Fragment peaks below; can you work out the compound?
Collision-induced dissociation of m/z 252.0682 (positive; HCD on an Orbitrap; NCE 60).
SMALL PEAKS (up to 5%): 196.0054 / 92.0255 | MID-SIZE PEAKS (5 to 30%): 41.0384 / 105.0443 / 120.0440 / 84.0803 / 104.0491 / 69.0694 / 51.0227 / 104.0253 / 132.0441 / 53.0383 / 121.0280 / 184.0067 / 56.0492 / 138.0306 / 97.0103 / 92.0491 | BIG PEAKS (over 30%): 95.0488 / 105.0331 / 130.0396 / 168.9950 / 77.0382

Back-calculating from [M+H-H2O]+, 252.0682 + 17.0033 yields a neutral mass of 269.0715 Da.
We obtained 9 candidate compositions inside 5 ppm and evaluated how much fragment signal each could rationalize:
C7H16ClN5O2S +0.6 ppm, 52%
C9H13F2NO6 +1.5 ppm, 49%
C12H15NO4S -2.6 ppm, 86%
C10H9F2N5O2 -3.5 ppm, 80%
m/z 168.9950 -> C7H5O3S+ (from C12H15NO4S); no match within C10H9F2N5O2.
Assigned: C12H15NO4S; ppm error -2.6; rings + double bonds 6.
Annotated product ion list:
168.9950 C7H5O3S+, loss of C5H9N
105.0331 C7H5O+, loss of C5H9NO2S; benzoyl
104.0253 C7H4O+, loss of C5H10NO2S
95.0488 C6H7O+, loss of C6H7NO2S
84.0803 C5H10N+, loss of C7H4O3S; tetrahydropyridinium (piperidine type)
77.0382 C6H5+, loss of C6H9NO3S; phenyl
69.0694 C5H9+, loss of C7H5NO3S
51.0227 C4H3+, loss of C8H11NO3S
41.0384 C3H5+, loss of C9H9NO3S
Substructure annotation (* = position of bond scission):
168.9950 *C(=O)c1ccccc1S(*)(=O)=O
105.0331 *C(=O)c1ccccc1*
104.0253 *C(=O)c1ccccc1*
84.0803 *N1CCCCC1
This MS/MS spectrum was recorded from O=C(O)c1ccccc1S(=O)(=O)N1CCCCC1, which has the formula C12H15NO4S.
